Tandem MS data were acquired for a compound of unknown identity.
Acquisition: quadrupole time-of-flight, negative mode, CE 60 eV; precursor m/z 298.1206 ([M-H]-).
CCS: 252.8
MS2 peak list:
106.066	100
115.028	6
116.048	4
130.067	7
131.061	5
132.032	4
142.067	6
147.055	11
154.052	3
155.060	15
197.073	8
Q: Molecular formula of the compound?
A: C16H17N3O3
Q: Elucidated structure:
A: Cc1ccccc1-n1ncc(C(=O)NC2(C(=O)O)CC2)c1C
